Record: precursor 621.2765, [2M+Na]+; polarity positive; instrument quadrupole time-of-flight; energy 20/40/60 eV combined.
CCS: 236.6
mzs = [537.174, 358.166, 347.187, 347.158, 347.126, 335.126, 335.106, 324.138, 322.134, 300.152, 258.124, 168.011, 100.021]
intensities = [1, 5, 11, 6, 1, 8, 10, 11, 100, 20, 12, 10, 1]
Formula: C17H18FN3O
Rdbe: 10
